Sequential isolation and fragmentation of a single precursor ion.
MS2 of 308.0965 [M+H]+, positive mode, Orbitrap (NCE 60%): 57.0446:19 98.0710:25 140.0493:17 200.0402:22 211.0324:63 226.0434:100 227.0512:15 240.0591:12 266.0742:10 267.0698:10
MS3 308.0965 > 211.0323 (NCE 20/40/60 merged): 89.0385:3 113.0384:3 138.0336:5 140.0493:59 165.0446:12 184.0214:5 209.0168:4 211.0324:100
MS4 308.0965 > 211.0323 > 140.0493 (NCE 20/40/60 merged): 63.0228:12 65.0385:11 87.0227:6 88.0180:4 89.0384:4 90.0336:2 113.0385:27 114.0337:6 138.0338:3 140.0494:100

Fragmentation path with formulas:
C16H14N5S+ -(C4H7N3)-> C12H7N2S+
1. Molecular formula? C16H13N5S
2. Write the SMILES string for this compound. Cc1cc(N)n(-c2ncnc3scc(-c4ccccc4)c23)n1
